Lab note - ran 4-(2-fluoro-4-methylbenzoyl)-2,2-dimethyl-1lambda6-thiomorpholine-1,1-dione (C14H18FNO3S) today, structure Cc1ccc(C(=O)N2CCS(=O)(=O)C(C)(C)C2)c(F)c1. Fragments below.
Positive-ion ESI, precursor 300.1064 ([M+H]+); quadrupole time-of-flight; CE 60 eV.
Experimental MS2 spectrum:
(144.0801 22) = C10H10N+
(137.0399 764) = C8H6FO+
(109.0450 999) = C7H6F+
(89.0386 36) = C7H5+
(83.0296 295)
